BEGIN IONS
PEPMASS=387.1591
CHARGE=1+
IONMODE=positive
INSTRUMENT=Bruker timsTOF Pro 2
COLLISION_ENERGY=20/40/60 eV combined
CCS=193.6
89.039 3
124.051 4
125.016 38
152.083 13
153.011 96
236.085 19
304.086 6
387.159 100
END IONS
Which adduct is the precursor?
[M+H]+
Peak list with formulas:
304.086 C15H15ClN3O2+, 236.085 C13H15ClNO+, 153.011 C8H6ClO+, 125.016 C7H6Cl+, 124.051 C5H6N3O+, 89.039 C7H5+
For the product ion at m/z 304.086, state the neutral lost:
C5H9N
Structurally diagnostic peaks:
125.016 = chlorobenzyl
State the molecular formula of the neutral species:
C20H23ClN4O2
Structure, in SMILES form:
Cc1ccc(Cl)cc1C(=O)N1CCCC(n2ncc(N3CCC3)cc2=O)C1
